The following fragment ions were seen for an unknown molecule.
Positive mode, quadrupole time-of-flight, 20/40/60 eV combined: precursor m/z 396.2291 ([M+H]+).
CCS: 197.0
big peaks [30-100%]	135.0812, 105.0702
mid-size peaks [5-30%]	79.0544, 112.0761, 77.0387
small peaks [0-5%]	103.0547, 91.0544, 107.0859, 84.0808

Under [M+H]+, neutral M equals 396.2291 - 1.0073 = 395.2218 Da.
Note: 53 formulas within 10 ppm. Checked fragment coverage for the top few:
C20H30FN3O4 -0.5 ppm, 100%
C16H29N9OS +0.6 ppm, 100%
C21H34NO4P -1.8 ppm, 100%
C22H34ClNO3 -2.3 ppm, 100%
C23H29N3O3 +2.4 ppm, 100%
Rather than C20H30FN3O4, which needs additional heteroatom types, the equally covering C23H29N3O3 is selected (+2.4 ppm, RDBE 11).
Fragment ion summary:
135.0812 C9H11O+, loss of C14H19N3O2
112.0761 C6H10NO+, loss of C17H20N2O2
105.0702 C8H9+, loss of C15H21N3O3
79.0544 C6H7+, loss of C17H23N3O3
77.0387 C6H5+, loss of C17H25N3O3; phenyl
Assigned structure COc1cc(C)ccc1CNC(=O)N1CCC(C(=O)NCc2ccccc2)CC1; molecular formula C23H29N3O3.
